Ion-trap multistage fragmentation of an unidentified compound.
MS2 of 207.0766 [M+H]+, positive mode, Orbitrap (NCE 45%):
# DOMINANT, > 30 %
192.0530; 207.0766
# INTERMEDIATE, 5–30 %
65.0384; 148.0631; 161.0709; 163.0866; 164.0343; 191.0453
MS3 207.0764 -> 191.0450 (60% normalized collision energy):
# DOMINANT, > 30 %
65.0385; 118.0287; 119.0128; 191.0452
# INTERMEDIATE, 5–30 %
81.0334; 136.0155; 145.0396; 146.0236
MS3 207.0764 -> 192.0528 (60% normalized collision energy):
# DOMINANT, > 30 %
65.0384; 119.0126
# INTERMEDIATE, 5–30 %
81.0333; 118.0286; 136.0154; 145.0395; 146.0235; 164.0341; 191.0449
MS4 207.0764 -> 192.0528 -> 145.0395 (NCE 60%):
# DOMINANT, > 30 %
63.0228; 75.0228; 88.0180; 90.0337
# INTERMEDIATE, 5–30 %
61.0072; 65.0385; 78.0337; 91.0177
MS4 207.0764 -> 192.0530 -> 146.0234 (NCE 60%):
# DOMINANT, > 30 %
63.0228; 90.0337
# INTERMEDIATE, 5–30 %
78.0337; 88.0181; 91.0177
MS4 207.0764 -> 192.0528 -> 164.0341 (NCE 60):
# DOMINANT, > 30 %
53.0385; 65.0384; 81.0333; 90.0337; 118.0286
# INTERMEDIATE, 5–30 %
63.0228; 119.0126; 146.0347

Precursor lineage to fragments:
C10H11N2O3+ -(CH4)-> C9H7N2O3+
C10H11N2O3+ -(CH3)-> C9H8N2O3+ -(CH3O2)-> C8H5N2O+
C10H11N2O3+ -(CH3)-> C9H8N2O3+ -(CH4NO)-> C8H4NO2+
C10H11N2O3+ -(CH3)-> C9H8N2O3+ -(CH2N)-> C8H6NO3+
Question: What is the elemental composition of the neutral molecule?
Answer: C10H10N2O3
Question: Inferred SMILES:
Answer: CN(C)c1nc2cc(C(=O)O)ccc2o1
